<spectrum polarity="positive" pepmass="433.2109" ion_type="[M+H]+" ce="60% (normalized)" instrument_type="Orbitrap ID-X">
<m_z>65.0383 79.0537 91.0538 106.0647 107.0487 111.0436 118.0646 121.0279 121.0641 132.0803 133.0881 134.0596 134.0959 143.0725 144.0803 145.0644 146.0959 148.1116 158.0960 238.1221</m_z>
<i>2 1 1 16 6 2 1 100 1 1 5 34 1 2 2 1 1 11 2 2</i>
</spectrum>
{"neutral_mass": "432.2049", "precursor_ion": "C26H29N2O4+", "fragments": "134.0596 C8H8NO+; 121.0279 C7H5O2+; 106.0647 C7H8N+", "formula": "C26H28N2O4", "rdbe": "14", "groups": "amide; benzene ring", "smiles": "CCOc1ccccc1NC(=O)c1ccc(OCC(=O)Nc2ccccc2C(C)C)cc1"}
